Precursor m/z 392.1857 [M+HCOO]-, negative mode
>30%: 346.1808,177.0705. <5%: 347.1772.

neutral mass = 347.1879
candidate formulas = C18H25F4NO (+0.8 ppm), C15H29N3O4S (-1.1 ppm), C16H30FN3S2 (+2.8 ppm), C11H22F5N7 (+5.2 ppm), C17H31Cl2N3 (-5.8 ppm); 34 CHNOPSFCl formulas within 10 ppm
formula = C15H29N3O4S
groups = sulfonamide, urea, piperazine
smiles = CCS(=O)(=O)N1CCN(C(=O)NC2CC(C)(C)OC2(C)C)CC1
instrument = Bruker timsTOF Pro 2
collision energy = 20 eV
ccs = 194.4
